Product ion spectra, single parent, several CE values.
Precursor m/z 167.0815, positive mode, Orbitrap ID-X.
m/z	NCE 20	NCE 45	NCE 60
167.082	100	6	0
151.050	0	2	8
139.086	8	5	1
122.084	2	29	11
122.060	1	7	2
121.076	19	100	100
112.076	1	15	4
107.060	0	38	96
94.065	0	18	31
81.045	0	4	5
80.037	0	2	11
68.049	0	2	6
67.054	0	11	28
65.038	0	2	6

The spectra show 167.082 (C8H11N2O2+) as the strongest signal at low energy, with 121.076 (C7H9N2+) taking its place at high energy.
Question: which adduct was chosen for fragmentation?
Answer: [M+H]+
Question: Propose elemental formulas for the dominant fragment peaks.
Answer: 122.084 C7H10N2+; 121.076 C7H9N2+; 107.060 C6H7N2+; 80.037 C4H4N2+
Question: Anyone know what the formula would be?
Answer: C8H10N2O2
Question: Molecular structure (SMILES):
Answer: CC(C)(C(=O)O)c1cncnc1
